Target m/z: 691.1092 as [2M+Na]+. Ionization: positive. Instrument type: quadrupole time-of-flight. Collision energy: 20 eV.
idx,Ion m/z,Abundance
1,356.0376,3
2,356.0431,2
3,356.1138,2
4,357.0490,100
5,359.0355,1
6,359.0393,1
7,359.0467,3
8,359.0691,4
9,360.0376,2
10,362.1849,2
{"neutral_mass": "334.0588", "formula": "C16H12F2N2O2S"}
